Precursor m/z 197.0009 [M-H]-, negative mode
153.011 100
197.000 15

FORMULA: C9H7ClO3
FRAGMENTS: 153.011 C8H6ClO-
GROUPS: carboxylic acid; benzene ring; aryl chloride
SMILES: O=C(O)C1Cc2cc(Cl)ccc2O1
INSTRUMENT: Orbitrap ID-X
COLLISION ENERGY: 20% (normalized)
